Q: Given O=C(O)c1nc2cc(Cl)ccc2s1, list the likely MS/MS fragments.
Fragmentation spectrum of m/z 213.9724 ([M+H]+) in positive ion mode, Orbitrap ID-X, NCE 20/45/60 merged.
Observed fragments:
#peak_mz|rel_int|ion
213.9725|1000|C8H5ClNO2S+
185.9774|286|C7H5ClNOS+
167.9668|258|C7H3ClNS+
151.0086|34|C7H5NOS+
132.9976|574|C7H3NS+
126.0103|36|
123.9943|94|
